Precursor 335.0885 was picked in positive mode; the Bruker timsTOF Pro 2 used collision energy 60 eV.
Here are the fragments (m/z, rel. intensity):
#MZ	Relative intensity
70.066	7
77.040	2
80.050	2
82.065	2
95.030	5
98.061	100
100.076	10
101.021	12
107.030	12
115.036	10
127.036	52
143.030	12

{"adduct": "[M+H]+", "neutral_mass": "334.0799", "precursor_ion": "C13H17F2N2O4S+", "fragments": "127.036 C7H5F2+, 115.036 C6H5F2+, 107.030 C7H4F+, 100.076 C5H10NO+, 98.061 C5H8NO+", "formula": "C13H16F2N2O4S", "rdbe": "6", "groups": "amide; sulfonamide; benzene ring; morpholine; aryl fluoride", "smiles": "C1CN(S(=O)(=O)c2cc(C)c(F)cc2F)C(C(N)=O)C(C)O1"}
